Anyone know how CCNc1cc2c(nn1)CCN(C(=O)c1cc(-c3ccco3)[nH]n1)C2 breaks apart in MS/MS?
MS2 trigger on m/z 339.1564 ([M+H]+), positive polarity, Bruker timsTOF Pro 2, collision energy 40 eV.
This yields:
122.072	0.04 "C6H8N3+"
134.073	0.06 "C7H8N3+"
149.084	0.19 "C7H9N4+"
150.102	0.05 "C8H12N3+"
151.110	0.05
161.036	0.40 "C8H5N2O2+"
162.103	0.13 "C9H12N3+"
163.098	0.22 "C8H11N4+"
177.115	0.45 "C9H13N4+"
178.122	1.00
205.108	0.06 "C10H13N4O+"
339.157	0.11 "C17H19N6O2+"
Collision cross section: 189.1
